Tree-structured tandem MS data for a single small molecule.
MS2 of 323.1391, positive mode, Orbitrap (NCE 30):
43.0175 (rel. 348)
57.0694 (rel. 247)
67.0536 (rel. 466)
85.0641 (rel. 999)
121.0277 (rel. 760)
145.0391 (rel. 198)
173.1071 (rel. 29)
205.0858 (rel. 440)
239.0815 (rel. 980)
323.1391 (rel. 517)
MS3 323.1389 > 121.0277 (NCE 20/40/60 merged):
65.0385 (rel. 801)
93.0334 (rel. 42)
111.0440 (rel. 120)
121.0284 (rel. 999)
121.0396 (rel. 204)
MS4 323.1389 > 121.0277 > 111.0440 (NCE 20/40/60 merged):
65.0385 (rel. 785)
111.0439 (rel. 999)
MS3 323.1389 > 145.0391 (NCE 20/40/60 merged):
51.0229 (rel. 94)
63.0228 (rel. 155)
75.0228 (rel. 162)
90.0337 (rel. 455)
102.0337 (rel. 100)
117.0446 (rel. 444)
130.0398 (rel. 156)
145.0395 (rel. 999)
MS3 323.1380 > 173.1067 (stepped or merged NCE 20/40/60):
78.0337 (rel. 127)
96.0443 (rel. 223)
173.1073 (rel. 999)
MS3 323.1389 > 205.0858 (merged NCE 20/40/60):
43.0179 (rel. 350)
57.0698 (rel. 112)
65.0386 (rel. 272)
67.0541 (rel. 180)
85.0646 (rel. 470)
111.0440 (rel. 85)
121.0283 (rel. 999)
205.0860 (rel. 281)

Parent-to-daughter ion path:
C19H19N2O3+ -(C12H14N2O)-> C7H5O2+
C19H19N2O3+ -(C11H14O2)-> C8H5N2O+
C19H19N2O3+ -(C7H6N2)-> C12H13O3+
- How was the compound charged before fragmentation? [M+H]+
- Formula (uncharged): C19H18N2O3
- Name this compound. N-(2-cyanophenyl)-4-(tetrahydro-2-furanylmethoxy)benzamide
- Deduced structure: N#Cc1ccccc1NC(=O)c1ccc(OCC2CCCO2)cc1
